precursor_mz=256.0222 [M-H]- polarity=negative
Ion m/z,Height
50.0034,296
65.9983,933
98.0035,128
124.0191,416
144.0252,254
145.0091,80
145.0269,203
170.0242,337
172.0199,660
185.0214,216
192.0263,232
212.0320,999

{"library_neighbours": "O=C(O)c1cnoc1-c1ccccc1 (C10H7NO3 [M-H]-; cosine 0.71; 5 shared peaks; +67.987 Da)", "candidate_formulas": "C17H7NS (-1.7 ppm), C11H6F3NO3 (-2.0 ppm), C14H5F2NO2 (+2.5 ppm); 15 CHNOPSFCl formulas within 5 ppm", "formula": "C11H6F3NO3", "fragments": "212.0320 C10H5F3NO-; 192.0263 C10H4F2NO-; 172.0199 C10H3FNO-; 170.0242 C10H4NO2-; 145.0269 C7H4F3-; 124.0191 C9H2N-; 65.9983 C3NO-; 50.0034 C3N-", "smiles": "O=C(O)c1cnoc1-c1ccccc1C(F)(F)F", "instrument": "Orbitrap ID-X, MSn scans merged into one pseudo-MS2", "collision_energy": "NCE 15/20/40/60 merged"}
